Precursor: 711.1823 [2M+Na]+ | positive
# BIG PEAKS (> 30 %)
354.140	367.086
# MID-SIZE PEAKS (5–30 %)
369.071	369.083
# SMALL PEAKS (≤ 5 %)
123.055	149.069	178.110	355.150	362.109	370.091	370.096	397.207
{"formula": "C15H21ClN2O3S", "rdbe": "6", "groups": "amide, sulfonamide, benzene ring, piperidine, aryl chloride", "smiles": "CC(=O)NCC1CCN(S(=O)(=O)Cc2ccccc2Cl)CC1", "instrument": "Bruker timsTOF Pro 2", "collision_energy": "20/40/60 eV combined", "ccs": "248.9"}
